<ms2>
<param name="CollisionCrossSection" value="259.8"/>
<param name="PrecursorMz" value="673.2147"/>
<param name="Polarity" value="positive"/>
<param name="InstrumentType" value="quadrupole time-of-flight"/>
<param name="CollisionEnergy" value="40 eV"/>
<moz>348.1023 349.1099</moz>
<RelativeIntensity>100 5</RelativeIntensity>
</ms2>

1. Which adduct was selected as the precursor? [2M+Na]+
2. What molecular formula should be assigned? C16H17F2NO4
